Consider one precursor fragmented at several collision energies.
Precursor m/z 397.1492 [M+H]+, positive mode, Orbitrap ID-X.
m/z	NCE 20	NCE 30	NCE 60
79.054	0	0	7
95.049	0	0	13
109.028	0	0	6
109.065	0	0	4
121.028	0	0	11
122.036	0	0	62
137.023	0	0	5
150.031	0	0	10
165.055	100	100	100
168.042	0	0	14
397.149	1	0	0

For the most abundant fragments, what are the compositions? 165.055 C9H9O3+; 121.028 C7H5O2+; 95.049 C6H7O+. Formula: C18H19F3N4O3. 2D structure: COc1cccc(C(=O)N2CCN(c3ccc(C(F)(F)F)nn3)CC2)c1OC.
